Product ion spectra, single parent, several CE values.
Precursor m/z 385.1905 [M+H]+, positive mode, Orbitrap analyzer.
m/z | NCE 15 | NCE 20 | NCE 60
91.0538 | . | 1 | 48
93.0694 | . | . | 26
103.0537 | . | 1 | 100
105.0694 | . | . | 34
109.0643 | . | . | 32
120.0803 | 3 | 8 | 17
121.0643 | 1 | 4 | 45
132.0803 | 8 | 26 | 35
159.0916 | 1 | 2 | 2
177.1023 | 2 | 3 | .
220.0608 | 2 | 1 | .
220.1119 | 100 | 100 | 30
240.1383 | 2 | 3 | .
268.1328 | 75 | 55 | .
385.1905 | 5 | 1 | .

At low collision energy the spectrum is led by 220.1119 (C16H14N+); at high energy, 103.0537 (C8H7+) takes over.
Which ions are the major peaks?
268.1328 C17H18NO2+, 220.1119 C16H14N+, 132.0803 C9H10N+, 121.0643 C8H9O+, 120.0803 C8H10N+, 109.0643 C7H9O+, 105.0694 C8H9+, 103.0537 C8H7+
Suggest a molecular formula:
C25H24N2O2
Proposed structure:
Cc1cccc(OCC(=O)NCC(c2ccccc2)c2c[nH]c3ccccc23)c1
What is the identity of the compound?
N-[2-(1H-indol-3-yl)-2-phenylethyl]-2-(3-methylphenoxy)acetamide
